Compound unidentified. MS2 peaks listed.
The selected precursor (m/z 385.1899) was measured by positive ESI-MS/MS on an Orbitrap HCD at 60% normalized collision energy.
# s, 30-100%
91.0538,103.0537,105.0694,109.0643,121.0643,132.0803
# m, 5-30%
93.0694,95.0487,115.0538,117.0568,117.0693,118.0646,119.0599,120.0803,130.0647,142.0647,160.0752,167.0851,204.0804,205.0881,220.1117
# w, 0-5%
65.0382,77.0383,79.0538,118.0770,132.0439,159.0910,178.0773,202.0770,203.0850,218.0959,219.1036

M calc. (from [M+H]+): 385.1899 - 1.0073 = 384.1826 Da
My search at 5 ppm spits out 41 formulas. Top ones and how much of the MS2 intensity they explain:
C18H21FN8O +1.0 ppm, 100%
C15H22F2N8O2 -2.0 ppm, 98%
C25H24N2O2 -3.0 ppm, 100%
C16H26FN6O2P -3.3 ppm, 100%
Rather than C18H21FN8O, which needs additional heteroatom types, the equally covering C25H24N2O2 is selected (-3.0 ppm, RDBE 15).
MS2 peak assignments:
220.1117 C16H14N+, loss of C9H11NO2
132.0803 C9H10N+, loss of C16H15NO2
121.0643 C8H9O+, loss of C17H16N2O
109.0643 C7H9O+, loss of C18H16N2O
105.0694 C8H9+, loss of C17H16N2O2
103.0537 C8H7+, loss of C17H18N2O2
91.0538 C7H7+, loss of C18H18N2O2; benzyl/tropylium
Formula C25H24N2O2 - structure Cc1cccc(OCC(=O)NCC(c2ccccc2)c2c[nH]c3ccccc23)c1.
Isomers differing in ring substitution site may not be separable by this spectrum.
